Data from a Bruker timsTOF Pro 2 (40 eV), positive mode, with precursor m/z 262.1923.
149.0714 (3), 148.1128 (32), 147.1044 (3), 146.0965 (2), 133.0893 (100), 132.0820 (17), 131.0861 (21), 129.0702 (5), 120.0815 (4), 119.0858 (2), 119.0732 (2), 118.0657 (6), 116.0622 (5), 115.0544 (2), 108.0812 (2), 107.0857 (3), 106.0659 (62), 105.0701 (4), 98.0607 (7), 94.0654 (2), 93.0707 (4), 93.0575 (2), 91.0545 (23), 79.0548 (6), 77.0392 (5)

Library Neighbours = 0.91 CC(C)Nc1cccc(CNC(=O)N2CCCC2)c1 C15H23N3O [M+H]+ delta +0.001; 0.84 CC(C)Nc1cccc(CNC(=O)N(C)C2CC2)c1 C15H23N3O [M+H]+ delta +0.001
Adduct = [M+H]+
Formula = C15H23N3O
Fragments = 148.1128 C10H14N+, 133.0893 C9H11N+, 131.0861 C10H11+, 106.0659 C7H8N+, 91.0545 C7H7+
Smiles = C=CCN(C)C(=O)NCc1cccc(NC(C)C)c1
Name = 3-methyl-3-(prop-2-en-1-yl)-1-({3-[(propan-2-yl)amino]phenyl}methyl)urea
